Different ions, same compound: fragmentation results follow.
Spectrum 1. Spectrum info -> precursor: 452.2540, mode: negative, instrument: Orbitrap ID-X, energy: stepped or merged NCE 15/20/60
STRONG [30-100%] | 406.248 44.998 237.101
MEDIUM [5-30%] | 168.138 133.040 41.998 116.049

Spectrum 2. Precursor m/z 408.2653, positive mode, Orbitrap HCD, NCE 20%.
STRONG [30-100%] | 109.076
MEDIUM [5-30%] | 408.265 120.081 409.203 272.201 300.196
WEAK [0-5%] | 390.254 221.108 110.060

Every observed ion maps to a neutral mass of 407.2558 from 452.2540 as [M+HCOO]-, 407.2580 from 408.2653 as [M+H]+.
Q: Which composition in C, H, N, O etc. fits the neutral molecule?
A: C25H33N3O2
Q: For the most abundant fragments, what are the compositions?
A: from the [M+H]+ precursor, 300.196 C19H26NO2+; 272.201 C18H26NO+; 120.081 C8H10N+; 109.076 C6H9N2+
Q: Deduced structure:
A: CC(C)C1CCC(C(=O)NC(Cc2ccccc2)C(=O)NCc2ccccn2)CC1
